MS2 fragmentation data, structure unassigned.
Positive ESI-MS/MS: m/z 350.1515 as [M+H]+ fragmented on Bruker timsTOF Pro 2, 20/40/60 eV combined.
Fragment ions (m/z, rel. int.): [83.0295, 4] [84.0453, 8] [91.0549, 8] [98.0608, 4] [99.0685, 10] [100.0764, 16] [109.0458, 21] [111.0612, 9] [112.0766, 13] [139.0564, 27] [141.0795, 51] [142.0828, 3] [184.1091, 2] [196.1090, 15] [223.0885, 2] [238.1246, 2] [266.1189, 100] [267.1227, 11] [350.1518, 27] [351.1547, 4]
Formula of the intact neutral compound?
C17H20FN3O4
Please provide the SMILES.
Cc1ccc(F)c(OCC(=O)N2CCOC(C)C2c2nc(C)no2)c1
Identity:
2-(2-fluoro-5-methylphenoxy)-1-[(2R,3S)-2-methyl-3-(3-methyl-1,2,4-oxadiazol-5-yl)morpholin-4-yl]ethan-1-one
